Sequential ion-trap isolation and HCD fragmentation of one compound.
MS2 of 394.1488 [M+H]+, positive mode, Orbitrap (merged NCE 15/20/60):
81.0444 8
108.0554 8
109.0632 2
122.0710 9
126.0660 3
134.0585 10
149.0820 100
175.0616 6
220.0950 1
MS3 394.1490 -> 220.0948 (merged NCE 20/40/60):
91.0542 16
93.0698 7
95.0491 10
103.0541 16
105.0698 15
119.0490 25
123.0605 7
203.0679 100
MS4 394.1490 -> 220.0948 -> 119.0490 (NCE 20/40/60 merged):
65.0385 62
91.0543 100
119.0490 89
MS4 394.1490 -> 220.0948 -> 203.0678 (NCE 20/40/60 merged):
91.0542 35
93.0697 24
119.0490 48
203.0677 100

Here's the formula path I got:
C18H19F3N5O2+ -(C8H6N4O)-> C10H13F3NO+ -(C2H6F3N)-> C8H7O+
C18H19F3N5O2+ -(C8H6N4O)-> C10H13F3NO+ -(H3N)-> C10H10F3O+
{"formula": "C18H18F3N5O2", "name": "3-{2-methylpyrazolo[1,5-a]pyrimidin-7-yl}-1-({4-[(2,2,2-trifluoroethoxy)methyl]phenyl}methyl)urea", "smiles": "Cc1cc2nccc(NC(=O)NCc3ccc(COCC(F)(F)F)cc3)n2n1"}
